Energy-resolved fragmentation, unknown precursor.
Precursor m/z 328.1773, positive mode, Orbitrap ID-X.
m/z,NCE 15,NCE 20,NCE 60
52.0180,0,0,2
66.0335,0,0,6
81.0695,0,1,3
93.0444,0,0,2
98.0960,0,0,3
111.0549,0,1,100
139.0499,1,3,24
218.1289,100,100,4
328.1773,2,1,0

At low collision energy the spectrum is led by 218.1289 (C12H16N3O+); at high energy, 111.0549 (C5H7N2O+) takes over.
Which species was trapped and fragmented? [M+H]+
Assign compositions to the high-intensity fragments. 218.1289 C12H16N3O+, 111.0549 C5H7N2O+
What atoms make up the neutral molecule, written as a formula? C17H21N5O2
Structure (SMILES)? Cc1cnc(C(=O)N2CCC(COc3ccc(C)nn3)CC2)cn1
